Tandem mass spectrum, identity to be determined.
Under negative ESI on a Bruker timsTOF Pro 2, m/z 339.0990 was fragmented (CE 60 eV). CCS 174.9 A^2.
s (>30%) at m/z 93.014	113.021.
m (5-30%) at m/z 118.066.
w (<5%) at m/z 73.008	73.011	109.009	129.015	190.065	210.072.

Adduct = [M-H]-
Formula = C16H18F2N2O2S
Smiles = Cc1ccc(CN(C)C)cc1NS(=O)(=O)c1cccc(F)c1F
